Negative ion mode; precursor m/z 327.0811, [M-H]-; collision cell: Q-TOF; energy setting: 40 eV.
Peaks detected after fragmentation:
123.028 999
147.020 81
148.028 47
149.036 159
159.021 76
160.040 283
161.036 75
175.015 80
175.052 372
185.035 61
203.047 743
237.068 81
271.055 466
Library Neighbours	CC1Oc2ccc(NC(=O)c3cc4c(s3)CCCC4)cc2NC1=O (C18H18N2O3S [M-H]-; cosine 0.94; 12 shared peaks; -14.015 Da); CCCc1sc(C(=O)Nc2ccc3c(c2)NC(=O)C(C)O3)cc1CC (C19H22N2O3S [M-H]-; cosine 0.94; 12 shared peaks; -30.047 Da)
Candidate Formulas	C17H16N2O3S (+0.6 ppm), C17H13F5O (-0.9 ppm), C12H17ClN6OS (+3.3 ppm), C10H13FN8O2S (+5.4 ppm); 78 CHNOPSFCl formulas within 10 ppm
Formula	C17H16N2O3S
Smiles	N1C(=O)C(C)Oc2ccc(NC(=O)c3cc4c(s3)CCC4)cc21
